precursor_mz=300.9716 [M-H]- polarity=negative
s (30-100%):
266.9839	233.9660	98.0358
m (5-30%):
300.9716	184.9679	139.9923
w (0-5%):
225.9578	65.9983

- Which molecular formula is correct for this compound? C10H8Cl2N4OS
- Assign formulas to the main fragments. 233.9660 C7H6Cl2N3S-; 139.9923 C4H2N3OS-; 98.0358 C3H4N3O-
- Identify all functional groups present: amide, aniline nitrogen, nitrile, benzene ring, aryl chloride
- Structural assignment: N#CCC(=O)NNC(=S)Nc1ccc(Cl)c(Cl)c1
- Which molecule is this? iKIX1
- Instrument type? Orbitrap ID-X
- Which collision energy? 15% (normalized)
